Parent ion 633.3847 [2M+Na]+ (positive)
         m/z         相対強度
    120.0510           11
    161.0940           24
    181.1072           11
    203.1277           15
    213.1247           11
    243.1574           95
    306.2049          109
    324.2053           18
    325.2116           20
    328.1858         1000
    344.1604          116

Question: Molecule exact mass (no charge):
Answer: 305.1964
Question: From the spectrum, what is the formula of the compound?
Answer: C14H23N7O
Question: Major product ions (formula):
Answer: 328.1858 C14H23N7NaO+, 243.1574 C12H20N4Na+
Question: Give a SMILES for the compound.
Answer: CC(C)Cn1ncnc1CN1CCC(O)(Cn2ccnn2)C1
Question: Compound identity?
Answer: 1-{[1-(2-methylpropyl)-1H-1,2,4-triazol-5-yl]methyl}-3-[(1H-1,2,3-triazol-1-yl)methyl]pyrrolidin-3-ol
Question: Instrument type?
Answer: Bruker timsTOF Pro 2
Question: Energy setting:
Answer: stepped 20/40/60 eV
Question: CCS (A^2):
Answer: 242.8
